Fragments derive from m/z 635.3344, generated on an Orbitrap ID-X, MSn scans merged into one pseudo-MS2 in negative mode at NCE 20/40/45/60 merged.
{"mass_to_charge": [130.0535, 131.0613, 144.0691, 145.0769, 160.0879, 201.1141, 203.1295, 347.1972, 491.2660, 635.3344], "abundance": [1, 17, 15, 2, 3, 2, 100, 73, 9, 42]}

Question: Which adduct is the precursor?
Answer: [M-H]-
Question: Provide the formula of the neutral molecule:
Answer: C38H40N10
Question: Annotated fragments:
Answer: 491.2660 C29H31N8-, 347.1972 C20H23N6-, 160.0879 C9H10N3-, 144.0691 C9H8N2-, 131.0613 C8H7N2-
Question: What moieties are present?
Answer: tertiary amine; benzene ring; imidazole
Question: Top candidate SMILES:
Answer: Cc1ccc2nc(CN(CCN(Cc3nc4ccc(C)cc4[nH]3)Cc3nc4ccc(C)cc4[nH]3)Cc3nc4ccc(C)cc4[nH]3)[nH]c2c1
